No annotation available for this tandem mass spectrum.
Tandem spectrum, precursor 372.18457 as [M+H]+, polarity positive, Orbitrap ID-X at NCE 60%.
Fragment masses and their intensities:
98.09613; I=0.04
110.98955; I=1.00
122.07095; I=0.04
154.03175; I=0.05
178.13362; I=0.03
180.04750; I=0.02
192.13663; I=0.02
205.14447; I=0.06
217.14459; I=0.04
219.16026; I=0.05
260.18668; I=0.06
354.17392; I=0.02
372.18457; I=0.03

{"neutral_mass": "371.1780", "precursor_ion": "C19H26N5OS+", "formula": "C19H25N5OS", "rdbe": "10", "smiles": "CC1CCN(c2ccc(N3CCN(C(=O)c4cccs4)CC3)nn2)CC1"}
